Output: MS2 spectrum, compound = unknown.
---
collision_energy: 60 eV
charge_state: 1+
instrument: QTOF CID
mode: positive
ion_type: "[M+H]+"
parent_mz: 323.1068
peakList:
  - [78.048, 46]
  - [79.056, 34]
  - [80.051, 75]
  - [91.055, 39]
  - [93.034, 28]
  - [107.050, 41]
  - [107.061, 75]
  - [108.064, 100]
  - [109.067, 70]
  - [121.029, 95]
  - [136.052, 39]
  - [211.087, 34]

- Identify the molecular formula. C15H18N2O4S
- Candidate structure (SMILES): COc1cc(C)c(S(=O)(=O)Nc2ccc(C)cn2)cc1OC
- What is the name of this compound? 4,5-dimethoxy-2-methyl-N-(5-methylpyridin-2-yl)benzene-1-sulfonamide
